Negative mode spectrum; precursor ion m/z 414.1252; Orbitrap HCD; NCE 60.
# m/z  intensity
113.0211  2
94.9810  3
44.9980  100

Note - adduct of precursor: [M+HCOO]-. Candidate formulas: C15H20FN5O3S (-0.2 ppm), C15H26ClFNO4P (-0.6 ppm), C10H23N7O4S2 (+4.6 ppm); 44 CHNOPSFCl formulas within 5 ppm. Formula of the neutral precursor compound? C15H20FN5O3S. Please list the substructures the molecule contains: alcohol, sulfonamide, benzene ring, piperazine, aryl fluoride. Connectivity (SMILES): c1cc(S(=O)(=O)N2CCN(c3nnc(C(C)O)n3C)CC2)ccc1F.
